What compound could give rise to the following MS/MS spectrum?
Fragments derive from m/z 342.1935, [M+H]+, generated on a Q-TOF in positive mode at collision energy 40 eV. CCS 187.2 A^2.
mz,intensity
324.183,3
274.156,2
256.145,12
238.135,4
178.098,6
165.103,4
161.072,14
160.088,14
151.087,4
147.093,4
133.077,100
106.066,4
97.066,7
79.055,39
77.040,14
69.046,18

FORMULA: C18H23N5O2
GROUPS: amide, alcohol, pyrazole
SMILES: O=C(NC1CC(Cn2cccn2)CC1O)c1cnc2c(n1)CCCC2
NAME: rac-N-[(1R,2R)-2-hydroxy-4-[(1H-pyrazol-1-yl)methyl]cyclopentyl]-5,6,7,8-tetrahydroquinoxaline-2-carboxamide
